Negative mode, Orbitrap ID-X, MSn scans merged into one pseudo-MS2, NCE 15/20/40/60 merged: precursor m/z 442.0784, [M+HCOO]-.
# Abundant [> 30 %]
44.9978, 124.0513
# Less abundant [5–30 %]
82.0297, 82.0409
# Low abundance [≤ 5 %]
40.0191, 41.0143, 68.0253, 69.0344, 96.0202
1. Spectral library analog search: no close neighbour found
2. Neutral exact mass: 397.0805
3. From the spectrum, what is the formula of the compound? C18H15ClF3N3O2
4. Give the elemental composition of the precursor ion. C19H16ClF3N3O4-
5. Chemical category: Diphenylethers
6. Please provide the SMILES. CC(O)(Cn1cncn1)c1ccc(Oc2ccc(Cl)cc2)cc1C(F)(F)F
7. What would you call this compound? Mefentrifluconazole
